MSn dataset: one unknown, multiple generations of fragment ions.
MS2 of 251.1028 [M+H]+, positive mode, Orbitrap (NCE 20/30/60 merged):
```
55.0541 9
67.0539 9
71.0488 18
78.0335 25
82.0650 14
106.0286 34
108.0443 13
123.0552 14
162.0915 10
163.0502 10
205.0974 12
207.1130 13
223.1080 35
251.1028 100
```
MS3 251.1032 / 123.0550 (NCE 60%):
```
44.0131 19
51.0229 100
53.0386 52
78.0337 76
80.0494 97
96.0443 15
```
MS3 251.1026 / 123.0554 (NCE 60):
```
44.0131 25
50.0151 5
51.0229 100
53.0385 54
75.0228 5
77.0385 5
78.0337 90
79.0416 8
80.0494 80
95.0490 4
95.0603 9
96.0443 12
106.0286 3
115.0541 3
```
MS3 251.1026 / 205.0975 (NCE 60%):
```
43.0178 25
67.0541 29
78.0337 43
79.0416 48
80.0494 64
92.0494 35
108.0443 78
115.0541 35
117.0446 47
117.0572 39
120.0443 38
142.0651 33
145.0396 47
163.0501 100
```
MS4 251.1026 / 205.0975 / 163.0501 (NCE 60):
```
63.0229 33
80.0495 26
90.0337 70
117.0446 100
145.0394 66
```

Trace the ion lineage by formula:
C12H15N2O4+, minus C6H8O3 gives C6H7N2O+
C12H15N2O4+, minus C6H8O3 gives C6H7N2O+
C12H15N2O4+, minus CH2O2 gives C11H13N2O2+, minus C3H6 gives C8H7N2O2+
formula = C12H14N2O4
smiles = O=C(NCC1CCCO1)c1ccnc(C(=O)O)c1
